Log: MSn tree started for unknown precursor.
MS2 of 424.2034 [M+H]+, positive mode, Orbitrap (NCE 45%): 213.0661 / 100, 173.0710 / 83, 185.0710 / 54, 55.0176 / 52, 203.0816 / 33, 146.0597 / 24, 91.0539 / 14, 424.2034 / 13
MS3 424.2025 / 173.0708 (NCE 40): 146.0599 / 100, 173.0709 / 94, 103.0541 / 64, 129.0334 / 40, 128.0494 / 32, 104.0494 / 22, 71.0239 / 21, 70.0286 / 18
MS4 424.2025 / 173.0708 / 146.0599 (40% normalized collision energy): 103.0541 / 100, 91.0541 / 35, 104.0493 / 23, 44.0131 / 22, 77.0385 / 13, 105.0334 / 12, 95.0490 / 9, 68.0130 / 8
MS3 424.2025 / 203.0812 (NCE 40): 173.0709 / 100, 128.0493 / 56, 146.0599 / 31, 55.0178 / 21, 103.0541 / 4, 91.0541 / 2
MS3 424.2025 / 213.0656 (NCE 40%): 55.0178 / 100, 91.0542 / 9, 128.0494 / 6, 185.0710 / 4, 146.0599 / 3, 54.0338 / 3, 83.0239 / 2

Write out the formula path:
C27H26N3O2+, minus C17H17NO gives C10H9N2O+, minus CHN gives C9H8NO+
C27H26N3O2+, minus C15H17N gives C12H9N2O2+
1. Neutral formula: C27H25N3O2
2. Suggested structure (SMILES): O=C(Cn1cnc(-c2ccccc2)cc1=O)NCCC(c1ccccc1)c1ccccc1
